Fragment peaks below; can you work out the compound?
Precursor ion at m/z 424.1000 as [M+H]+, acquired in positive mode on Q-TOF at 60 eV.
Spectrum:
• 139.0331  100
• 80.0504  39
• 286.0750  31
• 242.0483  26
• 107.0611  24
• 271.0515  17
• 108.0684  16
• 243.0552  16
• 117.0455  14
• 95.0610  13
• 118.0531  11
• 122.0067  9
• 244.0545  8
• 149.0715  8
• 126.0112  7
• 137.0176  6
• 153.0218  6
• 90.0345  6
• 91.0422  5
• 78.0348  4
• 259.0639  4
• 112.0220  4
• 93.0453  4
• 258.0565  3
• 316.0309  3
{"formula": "C21H18ClN5OS", "smiles": "C(Sc1nnc(-c2ccc(OC)cc2)n1-c1ccc(Cl)cc1)c1cccc(N)n1", "name": "6-({[4-(4-chlorophenyl)-5-(4-methoxyphenyl)-4H-1,2,4-triazol-3-yl]sulfanyl}methyl)pyridin-2-amine"}
